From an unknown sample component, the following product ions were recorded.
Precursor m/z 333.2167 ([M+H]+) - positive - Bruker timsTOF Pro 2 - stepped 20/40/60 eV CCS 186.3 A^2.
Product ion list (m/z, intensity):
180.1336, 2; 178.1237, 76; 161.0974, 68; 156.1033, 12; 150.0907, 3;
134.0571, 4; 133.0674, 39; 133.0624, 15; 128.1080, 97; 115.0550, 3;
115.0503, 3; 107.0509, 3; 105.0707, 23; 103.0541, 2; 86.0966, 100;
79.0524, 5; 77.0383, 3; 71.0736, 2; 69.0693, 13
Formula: C19H28N2O3
Smiles: CCOc1ccc(C2CC2NC(=O)C(NC(C)=O)C(C)(C)C)cc1
